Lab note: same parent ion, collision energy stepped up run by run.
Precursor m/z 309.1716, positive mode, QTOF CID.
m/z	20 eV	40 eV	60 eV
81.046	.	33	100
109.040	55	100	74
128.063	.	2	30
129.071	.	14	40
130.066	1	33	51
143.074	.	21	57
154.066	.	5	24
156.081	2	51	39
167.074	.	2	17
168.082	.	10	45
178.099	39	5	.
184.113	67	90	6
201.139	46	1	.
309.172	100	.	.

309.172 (C18H21N4O+) rules the low-energy spectrum, and 81.046 (C4H5N2+) rules the high-energy one.
1. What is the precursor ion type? [M+H]+
2. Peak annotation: 201.139 C13H17N2+, 184.113 C13H14N+, 178.099 C9H12N3O+, 168.082 C12H10N+, 167.074 C12H9N+, 156.081 C11H10N+, 154.066 C11H8N+, 143.074 C10H9N+
3. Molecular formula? C18H20N4O
4. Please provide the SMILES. O=C(Cc1ncc[nH]1)N1CCCCC1c1cc2ccccc2[nH]1
